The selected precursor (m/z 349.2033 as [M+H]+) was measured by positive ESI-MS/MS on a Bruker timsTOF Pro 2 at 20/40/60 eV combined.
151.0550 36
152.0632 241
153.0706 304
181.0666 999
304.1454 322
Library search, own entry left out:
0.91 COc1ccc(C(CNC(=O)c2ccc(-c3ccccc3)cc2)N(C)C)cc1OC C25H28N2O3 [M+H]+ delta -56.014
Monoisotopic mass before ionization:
348.1950
Elemental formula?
C21H24N4O
Precursor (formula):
C21H25N4O+
Major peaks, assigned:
304.1454 C19H18N3O+; 181.0666 C13H9O+; 153.0706 C12H9+; 152.0632 C12H8+; 151.0550 C12H7+
Proposed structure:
CN(C)C(CNC(=O)c1ccc(-c2ccccc2)cc1)c1cnn(C)c1
